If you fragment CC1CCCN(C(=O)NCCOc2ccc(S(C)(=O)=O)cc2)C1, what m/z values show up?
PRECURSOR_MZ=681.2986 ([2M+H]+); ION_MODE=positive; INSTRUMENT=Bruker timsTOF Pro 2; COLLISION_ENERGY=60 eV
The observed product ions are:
>30%: 126.0923 [C7H12NO+]. 5-30%: 83.0859 [C6H11+], 84.0804 [C5H10N+], 98.0973 [C6H12N+], 100.1128 [C6H14N+], 169.1336 [C9H17N2O+], 341.1528 [C16H25N2O4S+].
